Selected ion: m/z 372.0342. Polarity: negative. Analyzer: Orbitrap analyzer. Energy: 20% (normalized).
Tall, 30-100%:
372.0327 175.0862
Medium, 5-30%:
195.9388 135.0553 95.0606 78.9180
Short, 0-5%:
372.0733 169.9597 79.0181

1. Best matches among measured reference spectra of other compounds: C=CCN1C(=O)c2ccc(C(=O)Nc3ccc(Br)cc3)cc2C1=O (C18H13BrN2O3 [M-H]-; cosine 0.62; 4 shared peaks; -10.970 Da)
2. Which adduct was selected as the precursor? [M-H]-
3. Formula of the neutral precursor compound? C17H16BrN3O2
4. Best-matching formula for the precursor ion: C17H15BrN3O2-
5. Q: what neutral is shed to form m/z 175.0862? C7H4BrNO
6. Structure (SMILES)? Cc1cc(C)n(Cc2ccc(C(=O)Nc3cccc(Br)c3)o2)n1
